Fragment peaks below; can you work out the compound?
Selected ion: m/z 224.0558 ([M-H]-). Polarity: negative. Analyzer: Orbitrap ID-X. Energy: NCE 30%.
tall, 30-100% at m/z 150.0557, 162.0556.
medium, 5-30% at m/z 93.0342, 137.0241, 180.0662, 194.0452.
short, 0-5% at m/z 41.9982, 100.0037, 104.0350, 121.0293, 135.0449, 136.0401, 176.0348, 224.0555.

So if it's [M-H]-, the molecule itself is 224.0558 + 1.0073 = 225.0631 Da.
Accurate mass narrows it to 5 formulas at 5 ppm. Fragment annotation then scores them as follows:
C5H12ClN5O3 +0.9 ppm, 3%
C8H13F2NO2S -1.9 ppm, 28%
C10H11NO5 -2.9 ppm, 100%
C11H12FNOS +3.2 ppm, 11%
Fragment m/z 162.0556 (C9H8NO2-) is derivable from C10H11NO5 only; C8H13F2NO2S lacks the atoms for it.
The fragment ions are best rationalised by C10H11NO5 (delta -2.9 ppm, RDBE 6).
Product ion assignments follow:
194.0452 C9H8NO4-, loss of formaldehyde (CH2O)
180.0662 C9H10NO3-, loss of carbon dioxide (CO2)
162.0556 C9H8NO2-, loss of CH2O3
150.0557 C8H8NO2-, loss of C2H2O3
136.0401 C7H6NO2-, loss of C3H4O3
93.0342 C6H5O-, loss of C4H5NO4
Suggested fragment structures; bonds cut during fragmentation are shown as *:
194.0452 *C(NC(=O)c1ccccc1O)C(=O)O
180.0662 *C(CO)NC(=O)c1ccccc1O
150.0557 *C(*)NC(=O)c1ccccc1O
136.0401 *NC(=O)c1ccccc1O
Our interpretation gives Madurastatin B2 (C10H11NO5): O=C(NC(CO)C(=O)O)c1ccccc1O
NPClassifier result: Amino acids and Peptides / Small peptides / Dipeptides
Known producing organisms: Actinomadura madurae
